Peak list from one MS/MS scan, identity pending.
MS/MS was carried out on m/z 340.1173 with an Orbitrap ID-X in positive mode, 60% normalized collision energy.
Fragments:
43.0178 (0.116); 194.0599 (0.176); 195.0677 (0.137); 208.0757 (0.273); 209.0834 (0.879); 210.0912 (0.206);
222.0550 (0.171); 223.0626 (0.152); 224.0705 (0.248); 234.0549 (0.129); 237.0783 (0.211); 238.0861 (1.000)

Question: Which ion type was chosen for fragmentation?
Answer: [M+H]+
Question: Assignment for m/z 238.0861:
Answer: C15H12NO2+
Question: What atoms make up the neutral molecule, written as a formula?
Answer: C19H17NO5
Question: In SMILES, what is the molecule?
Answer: c1(OC)ccc(-c2noc(CC(=O)O)c2-c2ccc(OC)cc2)cc1
Question: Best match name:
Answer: mofezolac
